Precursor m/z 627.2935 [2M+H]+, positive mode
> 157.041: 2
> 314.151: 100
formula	C17H19N3O3
precursor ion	C34H39N6O6+
groups	carboxylic acid, amide, benzene ring, piperidine
smiles	O=C(O)CCC1CCCN(C(=O)c2ccc3nccnc3c2)C1
instrument	Bruker timsTOF Pro 2
collision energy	20 eV
ccs	237.6
